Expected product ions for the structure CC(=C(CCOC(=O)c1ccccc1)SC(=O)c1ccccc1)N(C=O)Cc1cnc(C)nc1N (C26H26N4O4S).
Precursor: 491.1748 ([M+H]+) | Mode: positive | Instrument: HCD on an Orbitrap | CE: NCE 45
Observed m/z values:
**BIG PEAKS (> 30 %)** 105.0331 [C7H5O+] / 122.0709 [C6H8N3+]
**MID-SIZE PEAKS (5–30 %)** 81.0444 / 123.0788 [C6H9N3+] / 220.0792 [C12H14NOS+]
**SMALL PEAKS (≤ 5 %)** 95.0488 [C6H7O+] / 126.0369 / 186.1024
